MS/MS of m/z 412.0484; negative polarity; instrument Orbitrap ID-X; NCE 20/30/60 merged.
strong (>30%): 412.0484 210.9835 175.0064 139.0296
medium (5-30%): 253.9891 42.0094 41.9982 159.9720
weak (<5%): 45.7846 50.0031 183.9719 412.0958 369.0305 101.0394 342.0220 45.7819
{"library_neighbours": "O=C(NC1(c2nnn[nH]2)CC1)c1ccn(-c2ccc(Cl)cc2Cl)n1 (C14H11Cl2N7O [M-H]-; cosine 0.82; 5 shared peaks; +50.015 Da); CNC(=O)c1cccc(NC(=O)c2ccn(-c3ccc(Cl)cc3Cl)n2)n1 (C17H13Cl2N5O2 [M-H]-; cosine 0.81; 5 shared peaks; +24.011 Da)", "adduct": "[M-H]-", "candidate_formulas": "C13H18ClF2N5O2S2 (-0.4 ppm), C18H13Cl2N7O (-0.5 ppm), C15H12N9O2PS (-3.8 ppm); 116 CHNOPSFCl formulas within 5 ppm", "formula": "C18H13Cl2N7O", "fragments": "210.9835 C9H5Cl2N2-; 175.0064 C9H4ClN2-; 139.0296 C9H3N2-", "diagnostic_ions": "41.9982 = cyanate", "smiles": "O=C(NC(c1ccccc1)c1nn[nH]n1)c1ccn(-c2ccc(Cl)cc2Cl)n1"}
